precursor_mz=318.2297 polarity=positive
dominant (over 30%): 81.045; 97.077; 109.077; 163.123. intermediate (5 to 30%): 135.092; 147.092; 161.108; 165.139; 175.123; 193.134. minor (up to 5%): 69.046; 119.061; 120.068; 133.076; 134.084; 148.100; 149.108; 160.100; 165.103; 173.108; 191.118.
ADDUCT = [M+H]+
NEUTRAL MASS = 317.2216
FORMULA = C17H27N5O
SMILES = CCn1cc(CNC(c2nccn2CC)C2CCOCC2)cn1
NAME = [(1-ethyl-1H-imidazol-2-yl)(oxan-4-yl)methyl][(1-ethyl-1H-pyrazol-4-yl)methyl]amine
INSTRUMENT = Bruker timsTOF Pro 2
COLLISION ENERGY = 40 eV
CCS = 176.6
